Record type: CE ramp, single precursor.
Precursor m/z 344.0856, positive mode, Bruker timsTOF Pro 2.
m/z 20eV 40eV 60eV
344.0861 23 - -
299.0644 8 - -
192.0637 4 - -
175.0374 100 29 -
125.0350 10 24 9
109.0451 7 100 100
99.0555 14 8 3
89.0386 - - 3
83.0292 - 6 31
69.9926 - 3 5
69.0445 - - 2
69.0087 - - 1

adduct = [M+H]+
formula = C14H12F3N3O4
smiles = Cc1cc(NC(=O)C(=O)NCc2ccccc2OC(F)(F)F)no1
